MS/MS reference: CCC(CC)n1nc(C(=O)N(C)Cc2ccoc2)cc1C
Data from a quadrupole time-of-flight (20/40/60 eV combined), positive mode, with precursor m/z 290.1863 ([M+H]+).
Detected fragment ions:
[81.034,1.000] "C5H5O+"
[95.061,0.055]
[109.040,0.538] "C5H5N2O+"
[161.071,0.029] "C9H9N2O+"
[163.087,0.133] "C9H11N2O+"
[179.118,0.279] "C10H15N2O+"
[189.066,0.041] "C10H9N2O2+"
[220.109,0.037] "C11H14N3O2+"
[222.161,0.024] "C12H20N3O+"
[233.165,0.223]
[259.145,0.166] "C15H19N2O2+"
[290.187,0.108] "C16H24N3O2+"
